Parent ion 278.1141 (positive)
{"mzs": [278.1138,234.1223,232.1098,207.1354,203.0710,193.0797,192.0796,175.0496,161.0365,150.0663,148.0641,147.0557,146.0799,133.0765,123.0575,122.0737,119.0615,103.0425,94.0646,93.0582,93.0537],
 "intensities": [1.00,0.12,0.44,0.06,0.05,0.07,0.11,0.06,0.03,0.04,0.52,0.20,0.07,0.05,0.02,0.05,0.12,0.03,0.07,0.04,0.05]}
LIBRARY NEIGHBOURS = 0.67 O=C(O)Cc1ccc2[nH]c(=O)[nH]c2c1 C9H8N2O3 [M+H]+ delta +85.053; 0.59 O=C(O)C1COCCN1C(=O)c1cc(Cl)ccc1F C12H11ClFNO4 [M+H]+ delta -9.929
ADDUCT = [M+H]+
FORMULA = C13H15N3O4
NEUTRAL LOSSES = CH2O2 (formic acid (or H2O + CO)) to 232.1098
SMILES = CCC(NC(=O)c1ccc2[nH]c(=O)n(C)c2c1)C(=O)O
INSTRUMENT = Bruker timsTOF Pro 2
COLLISION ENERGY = stepped 20/40/60 eV
CCS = 231.8
